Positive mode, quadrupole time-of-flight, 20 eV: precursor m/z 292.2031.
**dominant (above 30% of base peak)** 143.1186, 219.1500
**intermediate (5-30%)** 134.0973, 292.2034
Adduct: [M+H]+
Neutral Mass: 291.1947
Candidate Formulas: C14H30NO3P (-1.7 ppm), C16H25N3O2 (+3.9 ppm), C11H26ClN7 (+6.9 ppm), C9H22FN9O (+9.2 ppm); 10 CHNOPSFCl formulas within 10 ppm
Formula: C16H25N3O2
Fragments: 219.1500 C13H19N2O+; 143.1186 C7H15N2O+; 134.0973 C9H12N+
Smiles: CCNC(=O)CN(CC)CC(=O)Nc1cccc(CC)c1
